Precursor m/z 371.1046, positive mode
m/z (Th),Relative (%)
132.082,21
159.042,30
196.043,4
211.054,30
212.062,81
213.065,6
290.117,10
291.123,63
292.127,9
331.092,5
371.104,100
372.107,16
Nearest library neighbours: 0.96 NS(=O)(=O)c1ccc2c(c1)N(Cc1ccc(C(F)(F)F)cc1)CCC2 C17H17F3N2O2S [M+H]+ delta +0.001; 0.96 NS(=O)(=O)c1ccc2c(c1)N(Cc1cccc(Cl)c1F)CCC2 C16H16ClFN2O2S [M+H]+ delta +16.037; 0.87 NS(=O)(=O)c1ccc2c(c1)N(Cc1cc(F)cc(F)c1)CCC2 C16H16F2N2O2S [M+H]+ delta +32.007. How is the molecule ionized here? [M+H]+. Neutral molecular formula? C17H17F3N2O2S. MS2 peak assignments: 291.123 C17H16F3N+, 290.117 C17H15F3N+, 159.042 C8H6F3+. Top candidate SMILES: NS(=O)(=O)c1ccc2c(c1)N(Cc1ccccc1C(F)(F)F)CCC2. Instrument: Bruker timsTOF Pro 2. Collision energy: 20 eV. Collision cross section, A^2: 174.7.
